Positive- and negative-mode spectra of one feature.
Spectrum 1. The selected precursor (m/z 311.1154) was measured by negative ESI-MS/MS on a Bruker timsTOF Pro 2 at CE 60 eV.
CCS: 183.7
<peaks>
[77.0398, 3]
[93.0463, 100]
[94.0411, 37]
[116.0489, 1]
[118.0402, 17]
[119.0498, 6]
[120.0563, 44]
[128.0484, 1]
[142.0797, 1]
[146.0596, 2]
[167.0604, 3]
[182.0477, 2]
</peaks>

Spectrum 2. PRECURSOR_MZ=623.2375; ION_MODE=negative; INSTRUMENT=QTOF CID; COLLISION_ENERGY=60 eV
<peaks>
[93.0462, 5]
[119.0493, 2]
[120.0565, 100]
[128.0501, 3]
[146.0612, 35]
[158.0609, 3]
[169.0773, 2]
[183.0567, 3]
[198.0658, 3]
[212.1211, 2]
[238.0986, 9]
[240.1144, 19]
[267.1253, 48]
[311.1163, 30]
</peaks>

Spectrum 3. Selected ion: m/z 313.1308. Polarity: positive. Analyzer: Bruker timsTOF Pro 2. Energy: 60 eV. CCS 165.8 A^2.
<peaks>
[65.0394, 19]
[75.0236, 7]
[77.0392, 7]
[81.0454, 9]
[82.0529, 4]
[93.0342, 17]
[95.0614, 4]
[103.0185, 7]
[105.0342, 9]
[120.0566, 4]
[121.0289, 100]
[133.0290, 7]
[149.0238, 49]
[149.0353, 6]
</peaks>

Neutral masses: 312.1227 from 311.1154 as [M-H]-; 312.1224 from 623.2375 as [2M-H]-; 312.1235 from 313.1308 as [M+H]+.
FORMULA	C16H16N4O3
FRAGMENTS	from the [M+H]+ precursor, 149.0238 C8H5O3+, 121.0289 C7H5O2+, 105.0342 C7H5O+, 93.0342 C6H5O+, 81.0454 C4H5N2+
SMILES	O=C(O)c1cccc(C(=O)N2CCN(c3cnccn3)CC2)c1
